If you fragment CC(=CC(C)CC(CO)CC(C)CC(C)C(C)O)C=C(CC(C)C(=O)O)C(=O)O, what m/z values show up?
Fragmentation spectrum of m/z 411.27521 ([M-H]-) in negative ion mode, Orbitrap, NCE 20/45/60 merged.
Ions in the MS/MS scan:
# mz;norm. int.;ion
71.04980;4.8;C4H7O-
277.25220;4.0;C19H33O-
291.26788;2.4;C20H35O-
367.28337;9.0;C22H39O4-
411.27301;100.0;C23H39O6-
